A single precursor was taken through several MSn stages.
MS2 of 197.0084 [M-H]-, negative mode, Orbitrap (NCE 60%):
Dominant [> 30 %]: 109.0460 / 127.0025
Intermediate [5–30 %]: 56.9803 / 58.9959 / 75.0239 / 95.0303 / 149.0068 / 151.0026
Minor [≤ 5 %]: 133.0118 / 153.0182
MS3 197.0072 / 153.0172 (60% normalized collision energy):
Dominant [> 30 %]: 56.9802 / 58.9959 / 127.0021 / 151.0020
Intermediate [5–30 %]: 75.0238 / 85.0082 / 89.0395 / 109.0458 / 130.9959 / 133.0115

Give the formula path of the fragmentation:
C9H6FO2S-, minus CO2 gives C8H6FS-
{"formula": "C9H7FO2S", "smiles": "O=C(O)C1Cc2c(F)cccc2S1"}
